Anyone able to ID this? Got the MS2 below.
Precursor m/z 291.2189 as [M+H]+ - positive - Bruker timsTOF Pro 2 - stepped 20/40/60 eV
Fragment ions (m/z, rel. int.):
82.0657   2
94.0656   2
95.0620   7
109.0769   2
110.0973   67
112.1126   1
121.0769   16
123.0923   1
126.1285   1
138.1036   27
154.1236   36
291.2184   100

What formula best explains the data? C16H26N4O
Propose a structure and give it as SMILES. CC(CC(=O)N1CCCc2n[nH]cc2C1)C1CCCNC1
